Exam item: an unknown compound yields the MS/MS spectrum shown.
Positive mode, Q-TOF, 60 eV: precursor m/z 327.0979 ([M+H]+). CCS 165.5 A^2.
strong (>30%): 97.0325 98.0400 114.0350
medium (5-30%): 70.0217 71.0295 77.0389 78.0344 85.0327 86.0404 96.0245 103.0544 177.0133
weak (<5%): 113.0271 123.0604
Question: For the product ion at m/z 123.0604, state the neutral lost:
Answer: C7H9FN2O2S
Question: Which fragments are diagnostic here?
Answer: 77.0389 = phenyl
Question: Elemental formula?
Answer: C15H16F2N2O2S
Question: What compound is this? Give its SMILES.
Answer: CCN(C(C)c1ccc(F)cc1)S(=O)(=O)c1cncc(F)c1
Question: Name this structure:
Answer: N-ethyl-5-fluoro-N-[1-(4-fluorophenyl)ethyl]pyridine-3-sulfonamide
